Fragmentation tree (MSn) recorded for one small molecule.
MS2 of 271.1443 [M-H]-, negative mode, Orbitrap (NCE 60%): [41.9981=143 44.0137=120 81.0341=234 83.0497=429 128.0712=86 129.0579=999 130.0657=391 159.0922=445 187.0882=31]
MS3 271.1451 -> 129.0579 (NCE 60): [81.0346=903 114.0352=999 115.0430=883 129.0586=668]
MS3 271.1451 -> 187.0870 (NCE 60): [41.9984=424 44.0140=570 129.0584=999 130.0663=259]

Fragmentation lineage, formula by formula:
C16H19N2O2- -(C7H12NO2)-> C9H7N-
C16H19N2O2- -(C5H8O)-> C11H11N2O-
State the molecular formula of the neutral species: C16H20N2O2
Top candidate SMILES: C1CCCC1(O)C(=O)NCCc1ccc2[nH]ccc2c1
